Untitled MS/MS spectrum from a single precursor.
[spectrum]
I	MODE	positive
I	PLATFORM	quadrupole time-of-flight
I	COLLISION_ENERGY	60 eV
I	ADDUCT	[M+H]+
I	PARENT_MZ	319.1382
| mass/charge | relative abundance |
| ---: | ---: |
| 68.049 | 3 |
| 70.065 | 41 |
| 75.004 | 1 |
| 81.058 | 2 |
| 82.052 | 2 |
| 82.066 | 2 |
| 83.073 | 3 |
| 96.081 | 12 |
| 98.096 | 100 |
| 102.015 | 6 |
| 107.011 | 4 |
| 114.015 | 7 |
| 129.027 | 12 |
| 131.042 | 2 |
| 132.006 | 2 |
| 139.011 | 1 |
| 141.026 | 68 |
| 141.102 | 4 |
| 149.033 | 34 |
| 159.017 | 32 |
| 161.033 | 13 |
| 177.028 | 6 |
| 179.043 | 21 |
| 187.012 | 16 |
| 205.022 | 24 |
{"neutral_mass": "318.1304", "precursor_ion": "C13H18F3N4O2+", "fragments": "205.022 C7H4F3N2O2+, 187.012 C7H2F3N2O+, 179.043 C6H6F3N2O+, 159.017 C6H2F3N2+, 149.033 C5H4F3N2+, 141.026 C6H3F2N2+, 98.096 C6H12N+, 70.065 C4H8N+", "formula": "C13H17F3N4O2", "rdbe": "6", "groups": "tertiary amine, urea, pyridine, piperidine, trifluoromethyl", "smiles": "CN1CCCC(NC(=O)Nc2cc(C(F)(F)F)c[nH]c2=O)C1"}
